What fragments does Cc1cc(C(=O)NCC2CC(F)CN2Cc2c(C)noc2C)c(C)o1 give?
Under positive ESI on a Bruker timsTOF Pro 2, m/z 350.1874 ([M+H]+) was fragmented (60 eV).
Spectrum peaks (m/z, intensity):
S (30-100%):
68.0493 [C4H6N+]	123.0443 [C7H7O2+]
M (5-30%):
81.0333 [C5H5O+]	102.0715 [C5H9FN+]	110.0599 [C6H8NO+]
W (0-5%):
82.0646 [C5H8N+]	95.0486 [C6H7O+]
Ion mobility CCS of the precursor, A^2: 181.8
